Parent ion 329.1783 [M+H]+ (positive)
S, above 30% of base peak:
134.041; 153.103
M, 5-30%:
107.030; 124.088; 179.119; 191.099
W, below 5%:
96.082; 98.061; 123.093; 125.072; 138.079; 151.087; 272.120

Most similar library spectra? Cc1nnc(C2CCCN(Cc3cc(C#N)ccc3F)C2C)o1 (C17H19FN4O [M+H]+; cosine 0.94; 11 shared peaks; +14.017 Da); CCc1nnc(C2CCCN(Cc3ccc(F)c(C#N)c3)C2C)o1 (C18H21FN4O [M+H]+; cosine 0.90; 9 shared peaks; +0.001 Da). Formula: C18H21FN4O. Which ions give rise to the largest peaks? 272.120 C15H15FN3O+; 191.099 C11H12FN2+; 179.119 C10H15N2O+; 153.103 C8H13N2O+; 151.087 C8H11N2O+; 134.041 C8H5FN+; 107.030 C7H4F+. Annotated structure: C1(c2nnc(CC)o2)CCCN(Cc2ccc(C#N)c(F)c2)C1C. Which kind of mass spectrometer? Bruker timsTOF Pro 2. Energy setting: 40 eV. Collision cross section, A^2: 186.7.
